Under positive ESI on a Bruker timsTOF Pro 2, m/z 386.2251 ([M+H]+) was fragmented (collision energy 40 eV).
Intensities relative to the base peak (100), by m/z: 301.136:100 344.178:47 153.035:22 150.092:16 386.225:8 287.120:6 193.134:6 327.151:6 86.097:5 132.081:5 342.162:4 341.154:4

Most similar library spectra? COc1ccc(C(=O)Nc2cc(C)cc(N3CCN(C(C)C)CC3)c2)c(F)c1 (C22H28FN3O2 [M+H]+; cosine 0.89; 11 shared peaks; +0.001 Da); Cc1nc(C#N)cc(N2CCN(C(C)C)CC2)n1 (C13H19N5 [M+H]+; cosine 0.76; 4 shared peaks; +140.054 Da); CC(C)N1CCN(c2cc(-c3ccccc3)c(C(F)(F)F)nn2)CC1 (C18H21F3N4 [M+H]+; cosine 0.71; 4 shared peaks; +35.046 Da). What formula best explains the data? C22H28FN3O2. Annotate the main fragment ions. 344.178 C19H23FN3O2+; 301.136 C17H18FN2O2+; 153.035 C8H6FO2+. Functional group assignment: amide; methoxy; tertiary amine; aniline nitrogen; benzene ring; piperazine; aryl fluoride. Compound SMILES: COc1cccc(C(=O)Nc2cc(C)cc(N3CCN(C(C)C)CC3)c2)c1F.
